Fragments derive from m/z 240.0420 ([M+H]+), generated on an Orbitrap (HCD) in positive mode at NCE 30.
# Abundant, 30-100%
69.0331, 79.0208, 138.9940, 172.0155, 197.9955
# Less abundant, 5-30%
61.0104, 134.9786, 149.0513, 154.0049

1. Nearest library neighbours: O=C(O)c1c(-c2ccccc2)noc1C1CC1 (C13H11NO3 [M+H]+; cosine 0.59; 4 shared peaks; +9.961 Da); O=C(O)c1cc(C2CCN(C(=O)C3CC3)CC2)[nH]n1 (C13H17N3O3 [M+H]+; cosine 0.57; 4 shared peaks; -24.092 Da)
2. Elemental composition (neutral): C11H10ClNO3
3. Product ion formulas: 172.0155 C7H7ClNO2+; 138.9940 C7H4ClO+; 69.0331 C4H5O+
4. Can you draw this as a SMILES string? O=C(O)c1ccc(NC(=O)C2CC2)cc1Cl
